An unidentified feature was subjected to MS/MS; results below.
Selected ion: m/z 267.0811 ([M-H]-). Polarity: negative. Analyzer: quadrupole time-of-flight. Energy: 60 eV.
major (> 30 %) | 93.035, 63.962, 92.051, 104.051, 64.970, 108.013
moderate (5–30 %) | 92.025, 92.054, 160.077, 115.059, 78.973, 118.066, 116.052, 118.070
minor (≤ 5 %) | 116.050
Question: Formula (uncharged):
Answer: C12H16N2O3S
Question: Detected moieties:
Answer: amide; sulfonamide; benzene ring
Question: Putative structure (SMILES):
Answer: CCNS(=O)(=O)c1ccc(C(=O)NC2CC2)cc1
